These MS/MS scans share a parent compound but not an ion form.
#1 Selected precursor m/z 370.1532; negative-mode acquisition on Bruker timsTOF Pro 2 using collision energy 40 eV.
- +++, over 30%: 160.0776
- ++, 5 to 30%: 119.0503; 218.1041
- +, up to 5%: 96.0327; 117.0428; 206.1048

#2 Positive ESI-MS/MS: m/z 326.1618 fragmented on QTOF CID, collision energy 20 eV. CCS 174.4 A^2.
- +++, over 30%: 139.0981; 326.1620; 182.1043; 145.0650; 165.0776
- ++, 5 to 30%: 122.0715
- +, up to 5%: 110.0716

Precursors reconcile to 325.1550 from 370.1532 as [M+HCOO]-; 325.1545 from 326.1618 as [M+H]+.
formula: C17H19N5O2
fragments: from the [M+H]+ precursor, 182.1043 C7H12N5O+, 165.0776 C7H9N4O+, 145.0650 C10H9O+, 139.0981 C6H11N4+, 122.0715 C6H8N3+
name: 1-[1-(1-benzofuran-2-yl)ethyl]-3-({5H,6H,7H-pyrrolo[2,1-c][1,2,4]triazol-3-yl}methyl)urea
smiles: CC(NC(=O)NCc1nnc2n1CCC2)c1cc2ccccc2o1
